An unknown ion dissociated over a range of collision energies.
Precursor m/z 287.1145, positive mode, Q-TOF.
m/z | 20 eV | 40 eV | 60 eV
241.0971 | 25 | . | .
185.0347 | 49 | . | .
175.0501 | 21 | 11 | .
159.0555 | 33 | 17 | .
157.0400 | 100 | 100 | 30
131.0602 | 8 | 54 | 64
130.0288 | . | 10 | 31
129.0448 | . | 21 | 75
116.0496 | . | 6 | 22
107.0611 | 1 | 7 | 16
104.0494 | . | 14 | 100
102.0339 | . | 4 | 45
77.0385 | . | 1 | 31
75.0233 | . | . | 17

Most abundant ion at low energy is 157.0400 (C9H5N2O+); at high energy it is 104.0494 (C7H6N+).
How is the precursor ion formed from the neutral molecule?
[M+H]+
Which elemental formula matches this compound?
C14H14N4O3
Annotated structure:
C=CCCC(=O)Nc1ccc(-n2cc(C(=O)O)nn2)cc1
Known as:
1-[4-(pent-4-enamido)phenyl]-1H-1,2,3-triazole-4-carboxylic acid
